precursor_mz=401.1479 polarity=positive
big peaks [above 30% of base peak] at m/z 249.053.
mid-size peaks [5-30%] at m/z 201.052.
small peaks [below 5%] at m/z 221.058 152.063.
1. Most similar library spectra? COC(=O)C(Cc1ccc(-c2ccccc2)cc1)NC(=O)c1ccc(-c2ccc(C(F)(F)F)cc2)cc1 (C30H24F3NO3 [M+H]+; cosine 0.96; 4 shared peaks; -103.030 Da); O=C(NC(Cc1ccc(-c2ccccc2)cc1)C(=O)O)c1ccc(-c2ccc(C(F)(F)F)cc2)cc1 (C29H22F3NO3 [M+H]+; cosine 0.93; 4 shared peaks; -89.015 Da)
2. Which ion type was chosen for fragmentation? [M+H]+
3. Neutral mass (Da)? 400.1399
4. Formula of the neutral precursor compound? C22H19F3N2O2
5. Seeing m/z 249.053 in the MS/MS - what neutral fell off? C8H12N2O
6. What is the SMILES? N(Cc1noc2c1CCCC2)C(=O)c1ccccc1-c1ccc(C(F)(F)F)cc1
7. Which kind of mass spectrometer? Bruker timsTOF Pro 2
8. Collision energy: 40 eV
9. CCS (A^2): 186.9
